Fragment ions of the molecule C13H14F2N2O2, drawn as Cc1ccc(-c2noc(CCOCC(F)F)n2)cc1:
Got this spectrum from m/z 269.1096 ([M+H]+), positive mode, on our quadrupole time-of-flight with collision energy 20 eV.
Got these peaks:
DOMINANT [over 30%]: 133.077 [C8H9N2+] 95.031 [C3H5F2O+]. INTERMEDIATE [5 to 30%]: 137.041. MINOR [up to 5%]: 109.010 91.054 [C7H7+] 65.021 [C2H3F2+].
CCS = 155.5
